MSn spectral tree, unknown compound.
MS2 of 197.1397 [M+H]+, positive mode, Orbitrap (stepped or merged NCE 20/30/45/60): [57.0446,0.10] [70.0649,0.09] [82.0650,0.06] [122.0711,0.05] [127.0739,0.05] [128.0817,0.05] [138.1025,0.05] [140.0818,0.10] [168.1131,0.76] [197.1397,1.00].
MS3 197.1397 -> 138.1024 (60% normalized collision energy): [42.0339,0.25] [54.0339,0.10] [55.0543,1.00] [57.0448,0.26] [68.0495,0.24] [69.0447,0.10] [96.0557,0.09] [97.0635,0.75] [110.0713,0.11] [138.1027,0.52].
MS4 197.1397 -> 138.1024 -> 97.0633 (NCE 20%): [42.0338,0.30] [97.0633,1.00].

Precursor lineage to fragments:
C9H17N4O+ -(C2H5NO)-> C7H12N3+ -(C3H5)-> C4H7N3+
FORMULA: C9H16N4O
SMILES: Cn1c(CO)nnc1C1CCCNC1
